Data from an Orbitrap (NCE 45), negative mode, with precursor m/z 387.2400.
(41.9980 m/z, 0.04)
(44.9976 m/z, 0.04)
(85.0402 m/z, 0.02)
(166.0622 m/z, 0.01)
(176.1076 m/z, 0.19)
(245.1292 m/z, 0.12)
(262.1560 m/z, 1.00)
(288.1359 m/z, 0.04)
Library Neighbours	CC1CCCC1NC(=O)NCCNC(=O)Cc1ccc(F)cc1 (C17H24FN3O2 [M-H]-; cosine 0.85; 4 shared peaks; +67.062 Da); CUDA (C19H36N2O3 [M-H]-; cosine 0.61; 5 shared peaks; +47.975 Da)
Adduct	[M-H]-
Neutral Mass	388.2474
Formula	C21H32N4O3
Fragments	288.1359 C15H18N3O3-, 262.1560 C14H20N3O2-, 245.1292 C14H17N2O2-, 176.1076 C11H14NO-, 41.9980 CNO-
Diagnostic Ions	41.9980 = cyanate
Smiles	CC(C)(C)C(=O)Nc1ccc(C(=O)NCCNC(=O)NC2CCCCC2)cc1
